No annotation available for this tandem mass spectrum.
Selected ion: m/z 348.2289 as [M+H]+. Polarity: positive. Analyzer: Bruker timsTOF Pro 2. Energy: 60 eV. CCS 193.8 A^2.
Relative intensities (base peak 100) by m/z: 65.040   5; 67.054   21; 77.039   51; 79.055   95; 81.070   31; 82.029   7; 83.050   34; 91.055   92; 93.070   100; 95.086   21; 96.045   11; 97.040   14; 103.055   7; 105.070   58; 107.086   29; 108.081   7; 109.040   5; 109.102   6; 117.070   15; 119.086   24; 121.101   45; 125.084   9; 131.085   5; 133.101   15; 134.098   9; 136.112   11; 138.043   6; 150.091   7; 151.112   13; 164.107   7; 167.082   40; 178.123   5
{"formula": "C19H29N3O3", "smiles": "CCCc1ncc(CNC(=O)N2CC3(CCOCC3)C3CCCC32)o1"}
